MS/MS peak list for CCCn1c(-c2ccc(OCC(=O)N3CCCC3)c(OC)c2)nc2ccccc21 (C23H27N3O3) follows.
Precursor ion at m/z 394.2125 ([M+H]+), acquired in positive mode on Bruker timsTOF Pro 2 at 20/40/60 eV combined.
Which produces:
large [>30%]: 239.0819 [C14H11N2O2+]	281.1288 [C17H17N2O2+]	394.2137 [C23H28N3O3+]. medium [5-30%]: 211.0866 [C13H11N2O+]. small [<5%]: 182.0840	210.0786 [C13H10N2O+]	237.0661 [C14H9N2O2+]	252.1260 [C16H16N2O+]	253.0975 [C15H13N2O2+]	253.1334 [C16H17N2O+]	295.1443 [C18H19N2O2+]	323.1396 [C19H19N2O3+].
